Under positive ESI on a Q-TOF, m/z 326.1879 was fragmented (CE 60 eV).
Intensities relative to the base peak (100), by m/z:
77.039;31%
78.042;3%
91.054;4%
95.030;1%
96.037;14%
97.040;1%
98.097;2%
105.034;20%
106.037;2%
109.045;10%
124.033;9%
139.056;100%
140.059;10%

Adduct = [M+H]+
Formula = C16H24FN3O3
Smiles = COc1ccc(CN(CC(N)=O)CC2CN(C)CCO2)cc1F
